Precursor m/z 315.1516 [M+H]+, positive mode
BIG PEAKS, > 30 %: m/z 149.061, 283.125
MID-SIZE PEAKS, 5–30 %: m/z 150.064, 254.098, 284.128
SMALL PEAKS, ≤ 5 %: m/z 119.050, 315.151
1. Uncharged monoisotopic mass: 314.1431
2. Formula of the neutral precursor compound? C18H19FN2O2
3. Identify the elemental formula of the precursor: C18H20FN2O2+
4. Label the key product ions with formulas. 283.125 C17H16FN2O+; 254.098 C16H13FNO+; 149.061 C9H9O2+
5. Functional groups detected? amide; methoxy; secondary amine; benzene ring; aryl fluoride
6. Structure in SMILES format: COCc1ccccc1C(=O)Nc1ccc2c(c1F)CCNC2
7. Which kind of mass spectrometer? Bruker timsTOF Pro 2
8. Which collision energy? 20 eV
9. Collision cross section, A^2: 175.4
